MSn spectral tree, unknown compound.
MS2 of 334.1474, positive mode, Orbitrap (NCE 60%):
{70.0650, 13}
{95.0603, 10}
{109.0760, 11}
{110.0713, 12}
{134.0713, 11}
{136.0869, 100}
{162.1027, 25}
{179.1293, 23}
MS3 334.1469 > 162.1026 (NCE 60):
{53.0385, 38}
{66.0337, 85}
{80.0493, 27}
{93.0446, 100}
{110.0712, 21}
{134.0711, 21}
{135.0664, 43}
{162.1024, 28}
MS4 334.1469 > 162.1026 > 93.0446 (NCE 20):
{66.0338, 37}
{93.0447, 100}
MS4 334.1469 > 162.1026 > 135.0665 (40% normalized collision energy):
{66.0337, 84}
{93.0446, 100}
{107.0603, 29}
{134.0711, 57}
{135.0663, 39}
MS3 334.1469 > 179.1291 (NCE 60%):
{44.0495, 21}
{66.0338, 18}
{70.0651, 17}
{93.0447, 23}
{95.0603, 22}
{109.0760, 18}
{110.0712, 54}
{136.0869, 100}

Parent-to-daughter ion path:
C16H18F2N5O+ -(C7H6F2N2O)-> C9H12N3+ -(C4H7N)-> C5H5N2+
C16H18F2N5O+ -(C7H3F2NO)-> C9H15N4+
- Ionization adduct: [M+H]+
- Neutral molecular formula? C16H17F2N5O
- Deduced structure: c1cc(C)nnc1N1CCN(C(=O)Nc2cc(F)cc(F)c2)CC1
